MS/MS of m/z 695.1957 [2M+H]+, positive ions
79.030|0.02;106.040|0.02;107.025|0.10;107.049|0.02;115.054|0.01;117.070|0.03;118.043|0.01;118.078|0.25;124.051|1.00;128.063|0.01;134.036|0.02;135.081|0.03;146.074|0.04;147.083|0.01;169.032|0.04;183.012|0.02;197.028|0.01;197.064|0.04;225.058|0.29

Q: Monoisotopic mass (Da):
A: 347.0940
Q: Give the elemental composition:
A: C16H17N3O4S
Q: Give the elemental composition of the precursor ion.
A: C32H35N6O8S2+
Q: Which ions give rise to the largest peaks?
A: 124.051 C5H6N3O+; 118.078 C9H10+; 107.025 C5H3N2O+
Q: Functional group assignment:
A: amide, sulfone, benzene ring
Q: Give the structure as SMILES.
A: CS(=O)(=O)c1ccc(C2(NC(=O)c3cccnn3)CCOC2)cc1
Q: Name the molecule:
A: N-[3-(4-methanesulfonylphenyl)oxolan-3-yl]pyridazine-3-carboxamide
Q: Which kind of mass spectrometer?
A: Bruker timsTOF Pro 2
Q: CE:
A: 60 eV
Q: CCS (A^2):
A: 237.8
